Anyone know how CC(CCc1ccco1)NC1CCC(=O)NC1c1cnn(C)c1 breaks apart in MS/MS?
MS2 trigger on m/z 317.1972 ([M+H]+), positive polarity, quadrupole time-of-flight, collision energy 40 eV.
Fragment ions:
large [> 30 %]: m/z 81.034 [C5H5O+] / 95.060 [C5H7N2+] / 124.088 [C6H10N3+] / 136.088 [C7H10N3+] / 150.103 [C8H12N3+] / 178.098 [C9H12N3O+]
medium [5–30 %]: m/z 83.060 [C4H7N2+] / 93.070 [C7H9+] / 95.085 [C7H11+] / 107.061 [C6H7N2+] / 109.076 [C6H9N2+] / 119.061 [C7H7N2+] / 121.065 [C8H9O+] / 121.077 [C7H9N2+] / 123.080 [C8H11O+] / 133.077 [C8H9N2+] / 137.071 [C7H9N2O+] / 161.072 [C9H9N2O+] / 177.090 [C11H13O2+] / 206.128 [C11H16N3O+]
Collision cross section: 173.9
